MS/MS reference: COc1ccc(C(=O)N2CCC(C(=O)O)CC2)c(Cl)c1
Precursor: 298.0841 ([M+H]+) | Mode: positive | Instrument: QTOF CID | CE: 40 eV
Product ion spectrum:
Product m/z;Height;label
169.0057;1.00;C8H6ClO2+
141.0107;0.04;C7H6ClO+
125.9872;0.06;C6H3ClO+
110.9997;0.04;C6H4Cl+
77.0383;0.05;C6H5+
